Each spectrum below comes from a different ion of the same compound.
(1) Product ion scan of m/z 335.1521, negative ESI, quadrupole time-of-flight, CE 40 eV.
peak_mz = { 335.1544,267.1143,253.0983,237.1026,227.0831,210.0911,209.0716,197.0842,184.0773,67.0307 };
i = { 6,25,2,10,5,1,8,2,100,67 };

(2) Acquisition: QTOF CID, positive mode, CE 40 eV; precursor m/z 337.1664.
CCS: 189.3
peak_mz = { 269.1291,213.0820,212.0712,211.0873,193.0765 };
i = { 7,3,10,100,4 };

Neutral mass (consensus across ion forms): 336.1594 from 335.1521 as [M-H]-, 336.1591 from 337.1664 as [M+H]+
1. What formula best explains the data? C19H20N4O2
2. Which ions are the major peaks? from the [M-H]- precursor, 267.1143 C16H15N2O2-; 237.1026 C15H13N2O-; 209.0716 C13H9N2O-; 184.0773 C12H10NO-; 67.0307 C3H3N2-
3. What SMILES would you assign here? Cc1cccc(-c2ccc(C(=O)NC(C)Cn3ccnc3)c(=O)[nH]2)c1
